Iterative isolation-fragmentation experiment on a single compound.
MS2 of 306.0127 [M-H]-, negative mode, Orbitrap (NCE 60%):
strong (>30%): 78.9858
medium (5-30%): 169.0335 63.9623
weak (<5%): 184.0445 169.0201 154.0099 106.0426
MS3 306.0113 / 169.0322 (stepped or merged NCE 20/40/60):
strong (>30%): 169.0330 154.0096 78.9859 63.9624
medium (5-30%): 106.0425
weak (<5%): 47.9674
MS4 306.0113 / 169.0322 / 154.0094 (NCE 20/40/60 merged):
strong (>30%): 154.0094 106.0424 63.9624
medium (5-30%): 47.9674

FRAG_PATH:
C10H12NO6S2-, minus C2H3NO4S gives C8H9O2S-, minus CH3 gives C7H6O2S-
formula	C10H13NO6S2
smiles	Cc1ccc(S(C)(=O)=O)cc1S(=O)(=O)NCC(=O)O
